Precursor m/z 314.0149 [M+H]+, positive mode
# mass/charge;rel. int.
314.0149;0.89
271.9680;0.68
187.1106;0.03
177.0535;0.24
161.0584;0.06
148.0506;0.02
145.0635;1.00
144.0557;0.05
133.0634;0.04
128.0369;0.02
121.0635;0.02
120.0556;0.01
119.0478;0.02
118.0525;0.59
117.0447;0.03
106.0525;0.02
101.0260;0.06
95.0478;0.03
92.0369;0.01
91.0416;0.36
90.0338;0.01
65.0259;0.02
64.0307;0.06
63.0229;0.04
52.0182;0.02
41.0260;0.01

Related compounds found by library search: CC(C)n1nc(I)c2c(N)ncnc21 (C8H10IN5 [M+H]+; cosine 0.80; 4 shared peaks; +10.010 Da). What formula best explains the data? C11H12IN3. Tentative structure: CC(C)Nc1ncnc2ccc(I)cc12. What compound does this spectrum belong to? 6-iodo-N-(propan-2-yl)quinazolin-4-amine. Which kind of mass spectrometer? Orbitrap ID-X, MSn scans merged into one pseudo-MS2. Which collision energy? NCE 20/40/45/60 merged.
